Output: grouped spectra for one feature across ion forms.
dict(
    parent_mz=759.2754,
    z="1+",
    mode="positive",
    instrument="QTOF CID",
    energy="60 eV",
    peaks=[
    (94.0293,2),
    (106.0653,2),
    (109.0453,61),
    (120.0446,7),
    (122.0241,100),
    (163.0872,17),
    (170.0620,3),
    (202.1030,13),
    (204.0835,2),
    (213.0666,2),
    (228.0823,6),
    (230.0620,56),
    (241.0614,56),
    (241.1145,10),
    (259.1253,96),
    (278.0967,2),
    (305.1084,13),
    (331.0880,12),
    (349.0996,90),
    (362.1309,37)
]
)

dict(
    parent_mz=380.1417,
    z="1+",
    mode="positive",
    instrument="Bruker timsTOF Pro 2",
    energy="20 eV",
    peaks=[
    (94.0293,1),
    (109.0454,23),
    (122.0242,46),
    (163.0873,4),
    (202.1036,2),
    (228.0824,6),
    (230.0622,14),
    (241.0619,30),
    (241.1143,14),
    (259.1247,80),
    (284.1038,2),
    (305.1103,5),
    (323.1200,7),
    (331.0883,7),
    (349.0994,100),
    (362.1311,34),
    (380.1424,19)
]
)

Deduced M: 379.1341 from 759.2754 as [2M+H]+, 379.1344 from 380.1417 as [M+H]+.
Formula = C21H18FN3O3
Fragments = from the [M+H]+ precursor, 362.1311 C21H17FN3O2+, 349.0994 C20H14FN2O3+, 241.0619 C13H9N2O3+, 122.0242 C6H4NO2+, 109.0454 C7H6F+
Smiles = CNC(=O)c1cccc(NC(=O)c2cccnc2OCc2ccccc2F)c1
